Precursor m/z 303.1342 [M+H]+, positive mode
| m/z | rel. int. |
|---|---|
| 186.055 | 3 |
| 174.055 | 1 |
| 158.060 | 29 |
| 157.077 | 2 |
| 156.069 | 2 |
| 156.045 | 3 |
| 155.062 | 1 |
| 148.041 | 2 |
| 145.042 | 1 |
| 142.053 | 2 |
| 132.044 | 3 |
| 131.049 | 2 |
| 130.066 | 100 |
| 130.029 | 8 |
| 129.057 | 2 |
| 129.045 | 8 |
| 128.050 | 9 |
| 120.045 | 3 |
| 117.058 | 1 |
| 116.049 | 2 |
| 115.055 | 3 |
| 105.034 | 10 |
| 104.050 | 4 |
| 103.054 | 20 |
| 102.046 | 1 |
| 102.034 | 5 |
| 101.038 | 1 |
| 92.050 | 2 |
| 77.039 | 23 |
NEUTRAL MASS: 302.1267
CANDIDATE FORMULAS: C16H18N2O4 (+0.9 ppm), C11H18F4N2O3 (+5.2 ppm), C16H18F4O (-8.1 ppm), C11H24FO6P (-8.4 ppm), C11H24F2N2OS2 (-9.6 ppm); 41 CHNOPSFCl formulas within 10 ppm
FORMULA: C16H18N2O4
SMILES: CC(C)CN1C(=O)c2ccccc2N2C(=O)CCC12C(=O)O
INSTRUMENT: Bruker timsTOF Pro 2
COLLISION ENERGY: 60 eV
CCS: 164.1
